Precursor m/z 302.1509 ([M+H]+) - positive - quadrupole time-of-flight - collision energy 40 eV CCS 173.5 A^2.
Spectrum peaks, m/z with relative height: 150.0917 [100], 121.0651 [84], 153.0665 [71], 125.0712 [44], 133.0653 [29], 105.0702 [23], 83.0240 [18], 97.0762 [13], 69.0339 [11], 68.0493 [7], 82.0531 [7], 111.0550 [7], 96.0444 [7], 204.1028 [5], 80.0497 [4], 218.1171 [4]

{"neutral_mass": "301.1426", "precursor_ion": "C16H20N3O3+", "fragments": "153.0665 C7H9N2O2+; 150.0917 C9H12NO+; 133.0653 C9H9O+; 125.0712 C6H9N2O+; 121.0651 C8H9O+; 105.0702 C8H9+; 97.0762 C5H9N2+; 83.0240 C3H3N2O+", "formula": "C16H19N3O3", "rdbe": "9", "groups": "amide, phenol, benzene ring", "smiles": "Cc1noc(CCCC(=O)N2CCc3ccc(O)cc3C2)n1", "name": "1-(7-hydroxy-1,2,3,4-tetrahydroisoquinolin-2-yl)-4-(3-methyl-1,2,4-oxadiazol-5-yl)butan-1-one"}
